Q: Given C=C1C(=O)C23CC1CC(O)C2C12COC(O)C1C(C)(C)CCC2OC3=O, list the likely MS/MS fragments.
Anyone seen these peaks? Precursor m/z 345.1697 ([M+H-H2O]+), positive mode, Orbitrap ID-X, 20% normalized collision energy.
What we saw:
(163.1113,100) "C11H15O+", (345.1694,44) "C20H25O5+", (309.1486,42) "C20H21O3+", (327.1588,37) "C20H23O4+", (281.1534,33) "C19H21O2+", (297.1488,25) "C19H21O3+", (107.0852,20) "C8H11+", (299.1636,16) "C19H23O3+", (259.0963,13) "C15H15O4+", (315.1592,11) "C19H23O4+"
